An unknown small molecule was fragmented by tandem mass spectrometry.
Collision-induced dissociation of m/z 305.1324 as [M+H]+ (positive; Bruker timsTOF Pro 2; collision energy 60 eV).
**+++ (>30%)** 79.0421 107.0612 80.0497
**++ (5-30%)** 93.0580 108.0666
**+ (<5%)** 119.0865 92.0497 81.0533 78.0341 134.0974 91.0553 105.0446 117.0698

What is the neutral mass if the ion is [M+H]+? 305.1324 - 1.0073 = 304.1251 Da.
Taking C16H20N2O2S from the 42 candidates at 10 ppm (+1.9 ppm error, RDBE 8).
Product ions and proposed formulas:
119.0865 C9H11+, loss of C7H10N2O2S
107.0612 C6H7N2+, loss of C10H14O2S
93.0580 C6H7N+, loss of C10H14NO2S
80.0497 C5H6N+, loss of C11H15NO2S
79.0421 C5H5N+, loss of C11H16NO2S
Substructures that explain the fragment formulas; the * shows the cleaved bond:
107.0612 *NCc1cccnc1
93.0580 *Cc1cccnc1
80.0497 *c1cccnc1
79.0421 *c1cccnc1
Identification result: 2,3,5,6-tetramethyl-N-[(pyridin-3-yl)methyl]benzene-1-sulfonamide (C16H20N2O2S) with SMILES Cc1cc(C)c(C)c(S(=O)(=O)NCc2cccnc2)c1C.
